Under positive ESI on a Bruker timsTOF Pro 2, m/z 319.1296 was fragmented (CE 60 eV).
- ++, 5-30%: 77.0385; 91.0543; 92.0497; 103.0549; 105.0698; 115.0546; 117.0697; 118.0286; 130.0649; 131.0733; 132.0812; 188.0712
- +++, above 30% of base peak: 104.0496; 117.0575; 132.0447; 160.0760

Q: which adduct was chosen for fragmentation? [M+H]+. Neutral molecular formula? C16H18N2O5. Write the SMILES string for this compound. O=C(NC1CCOC1C(=O)O)c1cccc(N2CCCC2=O)c1.
